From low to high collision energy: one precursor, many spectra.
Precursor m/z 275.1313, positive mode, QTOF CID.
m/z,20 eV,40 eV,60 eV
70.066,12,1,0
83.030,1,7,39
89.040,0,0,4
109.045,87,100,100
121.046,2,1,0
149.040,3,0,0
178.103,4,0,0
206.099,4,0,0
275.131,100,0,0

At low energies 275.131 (C14H16FN4O+) dominates the spectrum; 109.045 (C7H6F+) does so at high energies.
Identify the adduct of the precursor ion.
[M+H]+
Note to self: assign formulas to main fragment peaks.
109.045 C7H6F+, 70.066 C4H8N+
From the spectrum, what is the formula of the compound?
C14H15FN4O
Predicted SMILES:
O=C(Cn1ccnn1)N(Cc1ccc(F)cc1)C1CC1
